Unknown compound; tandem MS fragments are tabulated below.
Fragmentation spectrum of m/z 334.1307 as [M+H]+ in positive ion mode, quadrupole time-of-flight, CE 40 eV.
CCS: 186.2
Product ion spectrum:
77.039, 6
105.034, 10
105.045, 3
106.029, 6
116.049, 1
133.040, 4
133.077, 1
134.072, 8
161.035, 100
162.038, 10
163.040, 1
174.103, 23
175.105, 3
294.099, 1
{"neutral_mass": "333.1226", "precursor_ion": "C18H16N5O2+", "fragments": "174.103 C10H12N3+; 161.035 C8H5N2O2+; 105.034 C7H5O+", "diagnostic_ions": "77.039 = phenyl", "formula": "C18H15N5O2", "rdbe": "14", "groups": "amide, benzene ring, furan, pyrazole", "smiles": "Cc1ccn(-c2cccc(NC(=O)c3cc(-c4ccco4)[nH]n3)c2)n1"}
